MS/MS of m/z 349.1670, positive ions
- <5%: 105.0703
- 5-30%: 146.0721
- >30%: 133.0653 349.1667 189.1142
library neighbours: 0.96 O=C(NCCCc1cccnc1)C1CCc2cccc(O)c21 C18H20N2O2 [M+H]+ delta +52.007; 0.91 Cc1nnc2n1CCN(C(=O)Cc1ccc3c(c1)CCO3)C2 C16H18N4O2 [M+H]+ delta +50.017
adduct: [M+H]+
candidate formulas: C19H25ClN2O2 (-2.1 ppm), C20H20N4O2 (+3.2 ppm), C14H28ClF3N2S (-4.8 ppm), C10H26F2N6OS2 (+5.6 ppm), C13H25FN6S2 (+8.9 ppm); 59 CHNOPSFCl formulas within 10 ppm
formula: C20H20N4O2
fragments: 189.1142 C10H13N4+; 146.0721 C8H8N3+; 133.0653 C9H9O+; 105.0703 C8H9+
groups: amide, nitrile, benzene ring, pyridine, piperazine
smiles: N#Cc1ccnc(N2CCN(C(=O)C3CCOc4ccccc43)CC2)c1
instrument: Bruker timsTOF Pro 2
collision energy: 20 eV
ccs: 181.6
